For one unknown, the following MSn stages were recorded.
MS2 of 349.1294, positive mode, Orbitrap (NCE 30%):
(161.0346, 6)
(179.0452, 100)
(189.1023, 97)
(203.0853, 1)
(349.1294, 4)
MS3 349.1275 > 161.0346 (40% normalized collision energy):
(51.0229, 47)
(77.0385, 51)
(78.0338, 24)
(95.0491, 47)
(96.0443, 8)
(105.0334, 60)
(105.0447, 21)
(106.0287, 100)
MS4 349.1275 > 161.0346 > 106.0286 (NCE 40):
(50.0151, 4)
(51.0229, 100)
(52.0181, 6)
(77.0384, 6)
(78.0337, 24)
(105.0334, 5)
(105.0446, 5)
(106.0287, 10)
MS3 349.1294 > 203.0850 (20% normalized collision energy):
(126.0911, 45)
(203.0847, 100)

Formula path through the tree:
C19H17N4O3+ -(C11H12N2O)-> C8H5N2O2+ -(C2HNO)-> C6H4NO+
What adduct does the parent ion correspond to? [M+H]+. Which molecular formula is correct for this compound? C19H16N4O3. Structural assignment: Cc1nc(-c2cccc(NC(=O)c3cc(-c4ccco4)[nH]n3)c2)oc1C.
